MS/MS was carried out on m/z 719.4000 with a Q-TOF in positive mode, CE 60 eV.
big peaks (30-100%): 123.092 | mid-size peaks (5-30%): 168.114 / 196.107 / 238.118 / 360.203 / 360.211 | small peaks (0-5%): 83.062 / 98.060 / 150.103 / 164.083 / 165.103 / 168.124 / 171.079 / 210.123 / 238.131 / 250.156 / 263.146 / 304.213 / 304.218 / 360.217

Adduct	[2M+H]+
Neutral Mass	359.1957
Precursor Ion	C36H51N10O6+
Fragments	360.203 C18H26N5O3+; 196.107 C9H14N3O2+; 123.092 C7H11N2+
Formula	C18H25N5O3
Rdbe	9
Groups	amide, pyrazole
Smiles	Cc1n[nH]c(C)c1C(C)CC(=O)N1CC(OCc2nc(C3CC3)no2)C1
